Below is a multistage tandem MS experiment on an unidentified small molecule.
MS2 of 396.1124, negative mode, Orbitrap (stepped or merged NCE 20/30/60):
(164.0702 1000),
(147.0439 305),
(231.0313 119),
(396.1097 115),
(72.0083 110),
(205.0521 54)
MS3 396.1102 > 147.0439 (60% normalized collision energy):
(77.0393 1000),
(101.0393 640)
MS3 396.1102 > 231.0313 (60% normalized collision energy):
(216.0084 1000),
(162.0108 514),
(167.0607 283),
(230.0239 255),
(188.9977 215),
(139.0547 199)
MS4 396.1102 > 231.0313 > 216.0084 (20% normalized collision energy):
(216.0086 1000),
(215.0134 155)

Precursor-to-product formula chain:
C21H19ClN3O3- -(C14H14ClO2)-> C7H5N3O-
C21H19ClN3O3- -(C9H11NO2)-> C12H8ClN2O- -(CH3)-> C11H5ClN2O-
How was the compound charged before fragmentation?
[M-H]-
Elemental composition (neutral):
C21H20ClN3O3
Output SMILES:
n1[nH]c(C)c(CC(=O)NC(Cc2ccccc2)C(=O)O)c1-c1ccc(Cl)cc1
